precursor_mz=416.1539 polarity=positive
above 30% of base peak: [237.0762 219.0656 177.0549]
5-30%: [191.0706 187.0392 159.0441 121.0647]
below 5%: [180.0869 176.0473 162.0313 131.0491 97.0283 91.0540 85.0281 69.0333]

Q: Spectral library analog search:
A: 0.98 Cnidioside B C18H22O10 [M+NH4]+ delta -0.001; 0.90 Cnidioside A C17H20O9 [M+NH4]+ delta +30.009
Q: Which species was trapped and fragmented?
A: [M+NH4]+
Q: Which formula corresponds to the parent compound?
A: C18H22O10
Q: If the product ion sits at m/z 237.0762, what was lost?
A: C6H13NO5
Q: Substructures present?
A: carboxylic acid; alcohol; methoxy; glycoside; benzene ring; furan
Q: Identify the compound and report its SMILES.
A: OC1C(O)C(CO)OC(Oc2c(CCC(=O)O)c(OC)cc3occc23)C1O
Q: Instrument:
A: Orbitrap ID-X
Q: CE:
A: merged NCE 15/20/60
